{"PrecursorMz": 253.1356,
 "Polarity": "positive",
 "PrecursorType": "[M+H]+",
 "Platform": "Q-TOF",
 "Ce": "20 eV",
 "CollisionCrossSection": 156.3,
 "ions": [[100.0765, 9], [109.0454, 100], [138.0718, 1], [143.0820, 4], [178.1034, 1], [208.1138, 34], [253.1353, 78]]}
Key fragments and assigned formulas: 208.1138 C12H15FNO+, 143.0820 C6H11N2O2+, 109.0454 C7H6F+, 100.0765 C5H10NO+
Characteristic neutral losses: CH3NO (formamide (or NH3 + CO)) to 208.1138
Which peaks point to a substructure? 109.0454 = fluorobenzyl; 100.0765 = methylene-morpholinium
Write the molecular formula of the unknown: C13H17FN2O2
Output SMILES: CC1CN(Cc2ccccc2F)CC(C(N)=O)O1
What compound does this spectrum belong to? (6R)-4-[(2-fluorophenyl)methyl]-6-methylmorpholine-2-carboxamide
